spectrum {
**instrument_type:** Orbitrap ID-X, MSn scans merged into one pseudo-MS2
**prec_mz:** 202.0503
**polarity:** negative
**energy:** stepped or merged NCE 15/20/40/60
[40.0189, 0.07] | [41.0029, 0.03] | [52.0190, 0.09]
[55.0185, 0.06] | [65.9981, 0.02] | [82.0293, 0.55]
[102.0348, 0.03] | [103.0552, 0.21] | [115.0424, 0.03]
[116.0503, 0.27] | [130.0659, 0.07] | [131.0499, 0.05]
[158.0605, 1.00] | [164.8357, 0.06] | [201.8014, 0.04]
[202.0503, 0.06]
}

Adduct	[M-H]-
Formula	C11H9NO3
Smiles	Cc1onc(-c2ccccc2)c1C(=O)O
